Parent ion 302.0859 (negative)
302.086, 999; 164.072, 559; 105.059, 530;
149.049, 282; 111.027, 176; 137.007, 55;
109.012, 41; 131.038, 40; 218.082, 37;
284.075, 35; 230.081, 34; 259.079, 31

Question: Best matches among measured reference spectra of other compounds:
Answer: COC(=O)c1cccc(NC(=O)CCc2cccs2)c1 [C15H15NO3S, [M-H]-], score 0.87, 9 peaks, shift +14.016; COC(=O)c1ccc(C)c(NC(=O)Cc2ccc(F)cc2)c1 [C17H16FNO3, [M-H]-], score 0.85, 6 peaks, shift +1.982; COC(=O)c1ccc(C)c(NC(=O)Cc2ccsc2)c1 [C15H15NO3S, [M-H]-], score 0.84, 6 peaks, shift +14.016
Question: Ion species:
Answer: [M-H]-
Question: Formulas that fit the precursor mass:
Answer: C16H17NO3S (+0.9 ppm), C13H18FNO4S (-2.9 ppm), C12H17NO8 (-7.4 ppm), C14H16F3NOS (+8.9 ppm); 46 CHNOPSFCl formulas within 10 ppm
Question: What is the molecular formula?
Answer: C16H17NO3S
Question: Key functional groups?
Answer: ester, amide, methoxy, benzene ring, thiophene
Question: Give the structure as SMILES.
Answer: COC(=O)c1ccc(C)c(NC(=O)CCc2cccs2)c1
Question: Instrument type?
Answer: Bruker timsTOF Pro 2
Question: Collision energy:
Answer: stepped 20/40/60 eV
Question: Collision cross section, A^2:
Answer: 177.9
